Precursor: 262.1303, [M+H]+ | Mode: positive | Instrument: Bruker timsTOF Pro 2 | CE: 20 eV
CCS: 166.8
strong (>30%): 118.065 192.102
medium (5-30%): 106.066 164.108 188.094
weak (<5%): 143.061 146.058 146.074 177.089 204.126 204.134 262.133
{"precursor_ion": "C12H16N5O2+", "formula": "C12H15N5O2", "groups": "amide, benzene ring", "smiles": "CCOCC(=O)Nc1ccc(Cc2nnn[nH]2)cc1"}
